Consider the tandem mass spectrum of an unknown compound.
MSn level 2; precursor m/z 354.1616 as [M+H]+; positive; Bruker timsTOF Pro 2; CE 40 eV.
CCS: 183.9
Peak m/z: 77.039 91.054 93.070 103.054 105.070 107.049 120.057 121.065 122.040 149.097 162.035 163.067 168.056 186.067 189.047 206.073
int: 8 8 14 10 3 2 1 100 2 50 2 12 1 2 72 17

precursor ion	C20H21FN3O2+
formula	C20H20FN3O2
groups	amide, benzene ring, pyrazole, aryl fluoride
smiles	CCOc1cccc(C(C)NC(=O)c2c[nH]nc2-c2ccccc2F)c1
name	N-[1-(3-ethoxyphenyl)ethyl]-3-(2-fluorophenyl)-1H-pyrazole-4-carboxamide
